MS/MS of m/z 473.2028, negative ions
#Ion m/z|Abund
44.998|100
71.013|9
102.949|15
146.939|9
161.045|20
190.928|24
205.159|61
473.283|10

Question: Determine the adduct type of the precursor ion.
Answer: [M+HCOO]-
Question: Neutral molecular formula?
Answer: C21H32O9
Question: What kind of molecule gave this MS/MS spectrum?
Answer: Lipids and lipid-like molecules > Prenol lipids > Terpene glycosides
Question: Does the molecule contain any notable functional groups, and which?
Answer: lactone; alcohol; glycoside
Question: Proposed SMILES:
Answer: C=CC1(C)CC(O)C2C(C)C(=O)OC2C1C(C)=COC1OC(CO)C(O)C(O)C1O
Question: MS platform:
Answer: Orbitrap ID-X, MSn scans merged into one pseudo-MS2
Question: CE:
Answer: merged NCE 20/30/40/60
